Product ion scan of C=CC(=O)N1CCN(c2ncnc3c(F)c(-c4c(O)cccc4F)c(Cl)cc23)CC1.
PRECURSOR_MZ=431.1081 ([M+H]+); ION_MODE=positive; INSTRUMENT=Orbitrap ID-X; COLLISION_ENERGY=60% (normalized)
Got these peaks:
42.0338:31[C2H4N+] 55.0178:21[C3H3O+] 55.0541:13[C4H7+] 56.0494:55[C3H6N+] 69.0333:35[C4H5O+] 70.0650:48[C4H8N+] 71.0602:16 79.0541:22 81.0333:11[C5H5O+] 81.0572:12 82.0650:100[C5H8N+] 94.0650:15[C6H8N+] 96.0807:36[C6H10N+] 124.0757:85[C7H10NO+] 307.0457:36 334.0568:33[C16H11ClF2N3O+]
